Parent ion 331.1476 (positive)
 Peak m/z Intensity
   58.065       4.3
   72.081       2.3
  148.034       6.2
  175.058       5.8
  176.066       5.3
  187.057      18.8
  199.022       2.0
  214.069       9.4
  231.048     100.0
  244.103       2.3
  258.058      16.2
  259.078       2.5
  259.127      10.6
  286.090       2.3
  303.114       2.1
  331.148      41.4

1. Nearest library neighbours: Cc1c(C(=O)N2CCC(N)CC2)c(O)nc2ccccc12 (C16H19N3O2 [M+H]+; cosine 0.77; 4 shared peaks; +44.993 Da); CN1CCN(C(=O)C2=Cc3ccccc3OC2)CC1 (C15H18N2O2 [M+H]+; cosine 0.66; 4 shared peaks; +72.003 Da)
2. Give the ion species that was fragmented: [M+H]+
3. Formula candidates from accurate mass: C18H22N2O2S (+0.4 ppm), C14H25ClF2O4 (-1.9 ppm), C13H25F3N2S2 (-2.4 ppm), C12H25Cl2FN4O (+4.2 ppm); 28 CHNOPSFCl formulas within 5 ppm
4. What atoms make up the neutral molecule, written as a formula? C18H22N2O2S
5. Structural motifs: ester, tertiary amine, nitrile, benzene ring, thiophene
6. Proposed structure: CCOC(=O)C(C#N)(CCN(C)C)c1csc2ccc(C)cc12
7. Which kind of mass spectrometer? Orbitrap ID-X
8. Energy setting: 30% (normalized)
